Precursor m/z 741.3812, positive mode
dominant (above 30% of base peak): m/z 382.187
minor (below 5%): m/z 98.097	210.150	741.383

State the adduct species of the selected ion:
[2M+Na]+
Suggest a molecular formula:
C18H25N5O3
Annotation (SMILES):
CCOC1CC1C(=O)N1CCCCCC1c1noc(-c2cnn(C)c2)n1
Instrument:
Bruker timsTOF Pro 2
Collision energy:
stepped 20/40/60 eV
CCS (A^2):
275.4
